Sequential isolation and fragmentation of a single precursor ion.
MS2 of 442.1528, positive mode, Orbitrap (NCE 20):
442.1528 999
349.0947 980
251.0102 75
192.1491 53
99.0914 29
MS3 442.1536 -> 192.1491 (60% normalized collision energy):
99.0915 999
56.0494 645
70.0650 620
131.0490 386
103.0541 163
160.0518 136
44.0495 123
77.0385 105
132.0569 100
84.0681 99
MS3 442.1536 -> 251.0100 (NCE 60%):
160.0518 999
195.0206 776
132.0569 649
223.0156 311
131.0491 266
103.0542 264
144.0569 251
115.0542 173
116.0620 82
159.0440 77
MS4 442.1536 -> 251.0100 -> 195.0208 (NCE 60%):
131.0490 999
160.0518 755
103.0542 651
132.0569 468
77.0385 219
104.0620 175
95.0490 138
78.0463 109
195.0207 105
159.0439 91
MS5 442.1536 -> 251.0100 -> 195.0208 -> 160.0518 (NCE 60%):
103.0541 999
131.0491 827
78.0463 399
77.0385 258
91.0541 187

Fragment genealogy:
C23H25ClN3O4+ -(C12H7ClO4)-> C11H18N3+
C23H25ClN3O4+ -(C11H17N3)-> C12H8ClO4+ -(C2O2)-> C10H8ClO2+ -(Cl)-> C10H8O2+
adduct	[M+H]+
formula	C23H24ClN3O4
smiles	Cc1c(CC(=O)N2CCN(CCc3ccccn3)CC2)c(=O)oc2cc(O)c(Cl)cc12
